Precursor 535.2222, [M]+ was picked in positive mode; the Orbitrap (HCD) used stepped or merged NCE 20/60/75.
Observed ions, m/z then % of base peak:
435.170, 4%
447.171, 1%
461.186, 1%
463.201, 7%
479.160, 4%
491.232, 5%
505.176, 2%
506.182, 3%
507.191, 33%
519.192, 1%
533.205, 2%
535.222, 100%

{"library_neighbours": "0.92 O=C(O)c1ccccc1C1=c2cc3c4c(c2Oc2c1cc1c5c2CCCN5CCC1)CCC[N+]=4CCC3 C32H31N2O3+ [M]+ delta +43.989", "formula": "C33H31N2O5+", "fragments": "507.191 C31H27N2O5+, 491.232 C32H31N2O3+, 463.201 C30H27N2O3+", "groups": "carboxylic acid, aniline nitrogen, benzene ring", "smiles": "O=C(O)c1ccc(C2=c3cc4c5c(c3Oc3c2cc2c6c3CCCN6CCC2)CCC[N+]=5CCC4)c(C(=O)O)c1"}
